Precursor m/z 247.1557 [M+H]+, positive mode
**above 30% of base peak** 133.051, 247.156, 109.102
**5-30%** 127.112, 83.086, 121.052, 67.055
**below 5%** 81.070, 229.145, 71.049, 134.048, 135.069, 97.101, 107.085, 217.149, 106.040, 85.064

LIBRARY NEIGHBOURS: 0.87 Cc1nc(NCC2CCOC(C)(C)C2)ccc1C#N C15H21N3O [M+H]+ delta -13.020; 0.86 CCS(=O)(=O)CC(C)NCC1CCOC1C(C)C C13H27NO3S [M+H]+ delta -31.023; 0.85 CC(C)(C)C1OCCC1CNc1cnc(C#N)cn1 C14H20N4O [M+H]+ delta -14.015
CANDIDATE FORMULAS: C13H18N4O (+1.5 ppm), C11H23N2O2P (-5.2 ppm), C12H23ClN2O (-6.0 ppm), C12H22O5 (+6.9 ppm); 7 CHNOPSFCl formulas within 10 ppm
FORMULA: C13H18N4O
NEUTRAL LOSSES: H2O (water) to 229.145
SMILES: CC(C)C1OCCC1CNc1cnc(C#N)cn1
INSTRUMENT: Bruker timsTOF Pro 2
COLLISION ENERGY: 20 eV
CCS: 159.4
